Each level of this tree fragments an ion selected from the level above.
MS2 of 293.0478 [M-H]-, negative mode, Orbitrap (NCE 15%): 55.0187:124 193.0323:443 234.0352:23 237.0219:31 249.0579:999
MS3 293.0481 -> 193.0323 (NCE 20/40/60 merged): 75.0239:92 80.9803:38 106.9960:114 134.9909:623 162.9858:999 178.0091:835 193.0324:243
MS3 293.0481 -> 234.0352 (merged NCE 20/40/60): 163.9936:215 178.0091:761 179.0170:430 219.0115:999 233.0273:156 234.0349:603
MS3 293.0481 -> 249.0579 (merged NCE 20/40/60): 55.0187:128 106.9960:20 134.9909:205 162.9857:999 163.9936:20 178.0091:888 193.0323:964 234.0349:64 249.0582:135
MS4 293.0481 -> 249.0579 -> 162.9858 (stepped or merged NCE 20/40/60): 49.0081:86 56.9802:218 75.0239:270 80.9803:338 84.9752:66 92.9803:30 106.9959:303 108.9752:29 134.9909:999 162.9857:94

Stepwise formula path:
C14H13O5S- -(C4H4O3)-> C10H9O2S-
C14H13O5S- -(C2H3O2)-> C12H10O3S-
C14H13O5S- -(CO2)-> C13H13O3S-
{"formula": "C14H14O5S", "class": "Organoheterocyclic compounds > Benzothiophenes > 1-benzothiophenes", "smiles": "COc1cc2cc(C(=O)CCC(=O)O)sc2cc1OC", "name": "MSA-2"}
